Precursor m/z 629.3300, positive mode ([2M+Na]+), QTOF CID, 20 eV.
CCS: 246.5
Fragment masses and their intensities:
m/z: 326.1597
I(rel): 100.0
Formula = C15H21N5O2
Rdbe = 8
